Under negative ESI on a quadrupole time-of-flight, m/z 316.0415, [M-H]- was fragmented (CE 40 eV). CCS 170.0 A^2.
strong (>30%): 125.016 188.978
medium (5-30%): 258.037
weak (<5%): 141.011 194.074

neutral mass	317.0489
formula	C13H16ClNO4S
smiles	Cc1cc(Cl)ccc1S(=O)(=O)N(CC(=O)O)CC1CC1
name	2-[N-(cyclopropylmethyl)-4-chloro-2-methylbenzenesulfonamido]acetic acid
